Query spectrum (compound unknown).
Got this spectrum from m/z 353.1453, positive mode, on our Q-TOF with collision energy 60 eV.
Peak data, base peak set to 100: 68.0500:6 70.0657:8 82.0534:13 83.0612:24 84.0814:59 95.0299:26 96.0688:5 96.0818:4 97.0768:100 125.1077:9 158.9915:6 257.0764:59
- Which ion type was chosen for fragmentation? [M+H]+
- Neutral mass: 352.1369
- The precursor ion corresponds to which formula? C16H22FN4O2S+
- Key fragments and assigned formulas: 257.0764 C11H14FN2O2S+; 125.1077 C7H13N2+; 97.0768 C5H9N2+; 95.0299 C6H4F+; 84.0814 C5H10N+; 83.0612 C4H7N2+; 82.0534 C4H6N2+; 70.0657 C4H8N+
- m/z 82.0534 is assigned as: C4H6N2+
- What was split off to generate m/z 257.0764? C5H8N2
- What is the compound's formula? C16H21FN4O2S
- Double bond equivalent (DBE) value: 8
- Which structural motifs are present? tertiary amine, sulfonamide, benzene ring, piperazine, imidazole, aryl fluoride
- Proposed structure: O=S(=O)(c1ccc(F)cc1)N1CCN(CCCn2ccnc2)CC1
- Identify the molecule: 1-(4-fluorobenzenesulfonyl)-4-[3-(1H-imidazol-1-yl)propyl]piperazine
